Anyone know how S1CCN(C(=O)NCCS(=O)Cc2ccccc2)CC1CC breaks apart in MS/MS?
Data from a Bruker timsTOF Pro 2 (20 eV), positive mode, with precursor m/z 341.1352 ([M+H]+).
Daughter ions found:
S (over 30%): [201.1062 [C9H17N2OS+]]
M (5 to 30%): [91.0546 [C7H7+], 132.0846 [C6H14NS+], 158.0640 [C7H12NOS+], 210.0586 [C10H12NO2S+], 341.1356 [C16H25N2O2S2+]]
W (up to 5%): [323.1254 [C16H23N2OS2+]]
